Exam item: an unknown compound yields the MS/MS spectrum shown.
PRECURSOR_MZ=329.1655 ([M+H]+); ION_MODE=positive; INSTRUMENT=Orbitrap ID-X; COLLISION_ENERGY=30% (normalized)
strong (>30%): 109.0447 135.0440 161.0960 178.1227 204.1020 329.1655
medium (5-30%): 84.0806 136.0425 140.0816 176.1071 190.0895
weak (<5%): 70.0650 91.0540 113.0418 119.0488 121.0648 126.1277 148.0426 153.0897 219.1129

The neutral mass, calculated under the [M+H]+ assumption, is 329.1655 - 1.0073 = 328.1582 Da.
Formula: C19H21FN2O2, -1.5 ppm, RDBE 10 (one of 23 candidates at 5 ppm).
Explaining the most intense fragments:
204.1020 C12H14NO2+, loss of C7H8FN
190.0895 C11H11FN2+, loss of C8H11O2
178.1227 C11H16NO+, loss of C8H6FNO
161.0960 C11H13O+, loss of C8H9FN2O
109.0447 C7H6F+, loss of C12H16N2O2; fluorobenzyl
We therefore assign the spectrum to COc1ccc(C2CCN(C(=O)NCc3ccc(F)cc3)C2)cc1, a compound of formula C19H21FN2O2.
